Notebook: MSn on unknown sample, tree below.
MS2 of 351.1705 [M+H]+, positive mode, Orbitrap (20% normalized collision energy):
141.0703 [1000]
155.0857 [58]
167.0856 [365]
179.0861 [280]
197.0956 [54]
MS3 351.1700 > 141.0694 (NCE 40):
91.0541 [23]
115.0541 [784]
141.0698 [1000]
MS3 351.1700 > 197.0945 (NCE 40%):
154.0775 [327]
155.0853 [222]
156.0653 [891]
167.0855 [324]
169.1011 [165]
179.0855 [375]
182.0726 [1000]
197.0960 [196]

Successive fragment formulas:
C21H23N2O3+ -(C10H14N2O3)-> C11H9+
C21H23N2O3+ -(C7H10N2O2)-> C14H13O+
Neutral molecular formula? C21H22N2O3. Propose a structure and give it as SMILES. CC(C)c1cc(C(=O)N2CC(OCc3cccc4ccccc34)C2)no1.
